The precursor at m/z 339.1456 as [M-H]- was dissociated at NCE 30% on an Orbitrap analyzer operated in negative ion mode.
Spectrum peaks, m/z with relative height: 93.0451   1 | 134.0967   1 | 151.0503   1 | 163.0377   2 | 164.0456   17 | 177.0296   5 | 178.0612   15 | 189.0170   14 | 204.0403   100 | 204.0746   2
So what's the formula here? C18H20N4O3. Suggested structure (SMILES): Cc1cc(C)c(NC(=O)Cn2c(C)nc3onc(C)c3c2=O)c(C)c1. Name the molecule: 2-{3,6-DIMETHYL-4-OXO-4H,5H-[1,2]OXAZOLO[5,4-D]PYRIMIDIN-5-YL}-N-(2,4,6-TRIMETHYLPHENYL)ACETAMIDE.
